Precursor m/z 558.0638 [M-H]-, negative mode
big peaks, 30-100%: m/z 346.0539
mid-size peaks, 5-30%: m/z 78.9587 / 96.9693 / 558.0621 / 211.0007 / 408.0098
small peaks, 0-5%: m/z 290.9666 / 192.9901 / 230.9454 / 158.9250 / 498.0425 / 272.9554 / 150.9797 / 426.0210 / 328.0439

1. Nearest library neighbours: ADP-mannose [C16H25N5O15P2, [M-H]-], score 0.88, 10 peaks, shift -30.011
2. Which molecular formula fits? C15H23N5O14P2
3. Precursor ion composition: C15H22N5O14P2-
4. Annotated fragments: 211.0007 C5H8O7P-; 192.9901 C5H6O6P-; 96.9693 H2O4P-; 78.9587 O3P-
5. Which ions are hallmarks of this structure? 96.9693 = dihydrogen phosphate; 78.9587 = metaphosphate
6. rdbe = 8
7. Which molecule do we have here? Adenosine 5'-diphosphoribose
8. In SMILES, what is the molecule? Nc1ncnc2c1ncn2C1OC(COP(=O)(O)OP(=O)(O)OCC(O)C(O)C(O)C=O)C(O)C1O
9. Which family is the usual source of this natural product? Fabaceae
10. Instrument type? Orbitrap ID-X
11. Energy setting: NCE 30
